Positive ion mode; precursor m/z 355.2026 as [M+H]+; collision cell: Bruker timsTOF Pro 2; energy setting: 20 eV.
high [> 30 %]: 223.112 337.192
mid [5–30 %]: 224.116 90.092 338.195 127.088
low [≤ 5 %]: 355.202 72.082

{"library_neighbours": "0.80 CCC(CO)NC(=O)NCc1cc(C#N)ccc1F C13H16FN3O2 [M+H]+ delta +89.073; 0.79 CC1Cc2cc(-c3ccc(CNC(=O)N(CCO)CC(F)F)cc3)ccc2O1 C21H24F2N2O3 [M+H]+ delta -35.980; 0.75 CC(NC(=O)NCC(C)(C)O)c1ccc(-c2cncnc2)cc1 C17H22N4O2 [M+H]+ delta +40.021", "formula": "C21H26N2O3", "smiles": "CC1Cc2cc(-c3ccc(CNC(=O)NCC(C)(C)O)cc3)ccc2O1"}
